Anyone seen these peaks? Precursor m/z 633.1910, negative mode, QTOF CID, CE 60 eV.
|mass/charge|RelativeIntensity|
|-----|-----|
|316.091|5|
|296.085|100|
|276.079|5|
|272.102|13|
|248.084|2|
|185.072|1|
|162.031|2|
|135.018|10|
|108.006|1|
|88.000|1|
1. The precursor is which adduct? [2M-H]-
2. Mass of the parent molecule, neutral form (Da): 317.0987
3. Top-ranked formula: C13H14F3N3O3
4. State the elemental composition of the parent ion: C26H27F6N6O6-
5. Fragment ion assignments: 316.091 C13H13F3N3O3-, 296.085 C13H12F2N3O3-, 276.079 C13H11FN3O3-, 272.102 C12H13F3N3O-, 135.018 C4H2F3N2-
6. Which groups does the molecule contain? carboxylic acid, amide, pyrrolidine, pyrazole, trifluoromethyl
7. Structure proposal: O=C(c1[nH]ncc1C(F)(F)F)N1CCC2(C(=O)O)CCCC12
